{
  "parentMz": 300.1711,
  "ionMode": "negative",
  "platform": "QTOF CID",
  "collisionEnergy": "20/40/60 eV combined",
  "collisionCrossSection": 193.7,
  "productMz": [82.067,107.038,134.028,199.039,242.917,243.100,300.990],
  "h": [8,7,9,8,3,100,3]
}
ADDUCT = [M-H]-
PRECURSOR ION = C17H22N3O2-
FORMULA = C17H23N3O2
SMILES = CCC(C)Oc1ccc(NC(=O)c2ccn(C(C)C)n2)cc1
